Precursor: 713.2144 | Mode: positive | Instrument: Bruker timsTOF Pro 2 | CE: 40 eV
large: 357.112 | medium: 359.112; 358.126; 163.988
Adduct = [2M+H]+
Formula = C18H17ClN4O2
Fragments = 163.988 C8H3ClNO+
Groups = amide, nitrile, benzene ring, pyrrolidine, aryl chloride
Smiles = Cc1nnc(C23CCCC2CN(C(=O)c2ccc(Cl)c(C#N)c2)C3)o1
